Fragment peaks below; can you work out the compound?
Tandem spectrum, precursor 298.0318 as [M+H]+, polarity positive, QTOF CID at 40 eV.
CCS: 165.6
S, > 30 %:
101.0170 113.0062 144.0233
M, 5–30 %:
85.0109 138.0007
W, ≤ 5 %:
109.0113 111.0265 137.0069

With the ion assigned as [M+H]+, the free molecule has mass 298.0318 - 1.0073 = 297.0245.
Tolerance 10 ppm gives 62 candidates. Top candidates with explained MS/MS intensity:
C9H5F2N7OS +0.3 ppm, 100%
C11H11N3O3S2 +1.1 ppm, 100%
C8H7ClF3N5O2 +1.6 ppm, 100%
C11H9ClFN5S -2.0 ppm, 100%
C7H7F3N5O3P +2.2 ppm, 100%
Both C11H11N3O3S2 and C9H5F2N7OS account for the product ions equally. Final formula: C11H11N3O3S2 (+1.1 ppm, RDBE 8).
The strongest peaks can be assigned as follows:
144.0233 C4H6N3OS+, loss of C7H6O2S
138.0007 C6H4NOS+, loss of C5H8N2O2S
111.0265 C6H7S+, loss of C5H5N3O3S
101.0170 C3H5N2S+, loss of C8H7NO3S
85.0109 C4H5S+, loss of C7H7N3O3S
Identification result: 3-[(4-methyl-1,2,3-thiadiazol-5-yl)formamido]-3-(thiophen-2-yl)propanoic acid (C11H11N3O3S2) with SMILES Cc1nnsc1C(=O)NC(CC(=O)O)c1cccs1.
